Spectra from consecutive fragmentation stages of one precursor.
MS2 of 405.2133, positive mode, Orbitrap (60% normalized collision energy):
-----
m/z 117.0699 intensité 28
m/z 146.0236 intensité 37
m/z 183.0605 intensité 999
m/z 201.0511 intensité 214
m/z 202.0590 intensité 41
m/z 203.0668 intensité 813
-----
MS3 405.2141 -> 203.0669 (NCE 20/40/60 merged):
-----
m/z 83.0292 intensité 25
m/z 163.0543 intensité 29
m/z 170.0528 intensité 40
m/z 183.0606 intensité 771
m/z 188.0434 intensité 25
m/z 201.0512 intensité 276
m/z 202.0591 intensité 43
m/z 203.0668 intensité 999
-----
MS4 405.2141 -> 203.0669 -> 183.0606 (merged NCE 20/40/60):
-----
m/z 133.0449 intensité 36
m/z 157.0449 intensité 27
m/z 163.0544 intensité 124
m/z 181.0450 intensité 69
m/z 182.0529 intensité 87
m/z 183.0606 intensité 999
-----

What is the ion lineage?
C26H27F2N2+ -(C13H18N2)-> C13H9F2+ -(FH)-> C13H8F+
adduct: [M+H]+
formula: C26H26F2N2
class: Benzenoids > Benzene and substituted derivatives > Diphenylmethanes
name: flunarizine
smiles: Fc1ccc(C(c2ccc(F)cc2)N2CCN(CC=Cc3ccccc3)CC2)cc1
